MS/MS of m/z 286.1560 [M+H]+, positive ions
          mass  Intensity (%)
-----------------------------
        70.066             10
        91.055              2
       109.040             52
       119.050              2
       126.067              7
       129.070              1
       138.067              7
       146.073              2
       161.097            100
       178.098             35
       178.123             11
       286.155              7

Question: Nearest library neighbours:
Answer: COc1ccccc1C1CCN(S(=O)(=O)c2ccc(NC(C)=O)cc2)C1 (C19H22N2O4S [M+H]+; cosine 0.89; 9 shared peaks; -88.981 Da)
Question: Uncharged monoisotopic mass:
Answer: 285.1477
Question: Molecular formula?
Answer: C16H19N3O2
Question: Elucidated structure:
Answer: COc1ccc(C2CCCN2C(=O)c2nc[nH]c2C)cc1
Question: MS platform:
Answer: Bruker timsTOF Pro 2
Question: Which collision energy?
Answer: 20 eV
Question: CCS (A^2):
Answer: 168.2
